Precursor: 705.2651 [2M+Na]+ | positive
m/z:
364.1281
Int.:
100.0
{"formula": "C18H19N3O4", "instrument": "Bruker timsTOF Pro 2", "collision_energy": "60 eV", "ccs": "261.0"}
